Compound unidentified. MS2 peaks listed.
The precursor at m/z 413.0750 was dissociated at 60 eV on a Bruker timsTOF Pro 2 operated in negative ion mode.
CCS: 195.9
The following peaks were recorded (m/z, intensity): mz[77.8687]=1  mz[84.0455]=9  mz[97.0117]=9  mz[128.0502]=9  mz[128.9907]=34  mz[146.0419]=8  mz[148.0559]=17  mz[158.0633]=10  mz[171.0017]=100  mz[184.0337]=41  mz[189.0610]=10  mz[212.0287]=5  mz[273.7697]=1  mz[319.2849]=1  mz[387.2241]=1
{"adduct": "[M+HCOO]-", "formula": "C17H18ClFN2O2S", "smiles": "O=C(NCCc1cccs1)N1CCOC(c2ccc(F)c(Cl)c2)C1"}
